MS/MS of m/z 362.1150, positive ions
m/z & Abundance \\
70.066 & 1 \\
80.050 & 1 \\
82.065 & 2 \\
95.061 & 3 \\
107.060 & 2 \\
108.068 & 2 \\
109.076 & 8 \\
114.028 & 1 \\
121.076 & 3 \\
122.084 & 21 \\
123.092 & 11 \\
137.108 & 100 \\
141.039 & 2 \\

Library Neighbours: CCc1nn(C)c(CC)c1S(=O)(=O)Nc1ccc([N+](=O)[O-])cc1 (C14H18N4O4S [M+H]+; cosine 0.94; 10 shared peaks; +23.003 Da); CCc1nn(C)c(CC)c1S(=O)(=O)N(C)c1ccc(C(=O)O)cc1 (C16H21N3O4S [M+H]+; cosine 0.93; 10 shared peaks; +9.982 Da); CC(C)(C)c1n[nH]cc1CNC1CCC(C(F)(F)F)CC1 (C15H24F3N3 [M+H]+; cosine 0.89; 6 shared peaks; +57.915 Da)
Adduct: [M+H]+
Candidate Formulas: C23H14F3N (-0.3 ppm), C15H18F3N3O2S (+1.5 ppm), C10H19ClF3N7S (+3.9 ppm), C17H16F5NO2 (-6.6 ppm); 101 CHNOPSFCl formulas within 10 ppm
Formula: C15H18F3N3O2S
Rdbe: 7
Smiles: CCc1nn(C)c(CC)c1S(=O)(=O)Nc1ccccc1C(F)(F)F
Name: 3,5-diethyl-1-methyl-N-[2-(trifluoromethyl)phenyl]-1H-pyrazole-4-sulfonamide
Instrument: Bruker timsTOF Pro 2
Collision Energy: 60 eV
Ccs: 170.7
